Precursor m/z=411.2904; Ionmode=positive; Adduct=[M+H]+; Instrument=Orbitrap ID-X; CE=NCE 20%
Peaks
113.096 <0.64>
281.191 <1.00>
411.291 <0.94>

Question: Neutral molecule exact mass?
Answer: 410.2821
Question: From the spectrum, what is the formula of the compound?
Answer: C27H38O3
Question: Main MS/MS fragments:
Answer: 281.191 C20H25O+; 113.096 C7H13O+
Question: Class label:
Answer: Lipids and lipid-like molecules > Steroids and steroid derivatives > Steroid esters
Question: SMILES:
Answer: C(=O)(CCCCCC)OC1(C#C)CCC2C3CCC4=CC(=O)CCC4C3CCC21C
Question: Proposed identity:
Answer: norethisteroneenanthate
